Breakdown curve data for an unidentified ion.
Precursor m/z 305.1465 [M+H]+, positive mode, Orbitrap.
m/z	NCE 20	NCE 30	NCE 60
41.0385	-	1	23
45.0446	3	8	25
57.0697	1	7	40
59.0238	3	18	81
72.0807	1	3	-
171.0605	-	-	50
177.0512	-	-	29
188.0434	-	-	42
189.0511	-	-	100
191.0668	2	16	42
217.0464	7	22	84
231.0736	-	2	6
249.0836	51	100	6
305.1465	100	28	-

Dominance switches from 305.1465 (C17H19F2N2O+) to 189.0511 (C12H7F2+) across the collision energy range.
Annotate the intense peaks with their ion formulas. 249.0836 C13H11F2N2O+; 217.0464 C13H7F2O+; 191.0668 C12H9F2+; 189.0511 C12H7F2+; 188.0434 C12H6F2+; 171.0605 C12H8F+; 59.0238 CH3N2O+; 57.0697 C4H9+. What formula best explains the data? C17H18F2N2O. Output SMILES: CCCCNNC(=O)c1ccc(-c2cccc(F)c2F)cc1.
